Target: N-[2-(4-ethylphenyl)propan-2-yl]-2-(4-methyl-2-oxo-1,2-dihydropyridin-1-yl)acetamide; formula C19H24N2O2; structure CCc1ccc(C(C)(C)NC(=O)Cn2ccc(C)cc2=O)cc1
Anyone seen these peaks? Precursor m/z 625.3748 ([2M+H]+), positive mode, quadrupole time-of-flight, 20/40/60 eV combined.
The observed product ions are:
+++ [above 30% of base peak]: 147.118 [C11H15+]; 150.055 [C8H8NO2+]; 167.081 [C8H11N2O2+]. + [below 5%]: 149.037.
Collision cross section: 238.5
